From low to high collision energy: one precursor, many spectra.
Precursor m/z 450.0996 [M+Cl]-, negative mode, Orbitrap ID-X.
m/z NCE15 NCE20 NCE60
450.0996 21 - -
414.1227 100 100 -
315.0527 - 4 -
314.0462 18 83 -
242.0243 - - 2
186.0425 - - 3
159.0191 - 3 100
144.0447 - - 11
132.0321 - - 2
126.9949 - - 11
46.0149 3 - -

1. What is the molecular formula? C21H22ClN3O4
2. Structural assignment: CC(Oc1ccccc1Cl)C(=O)Nc1ccc2onc(CN3CCOCC3)c2c1
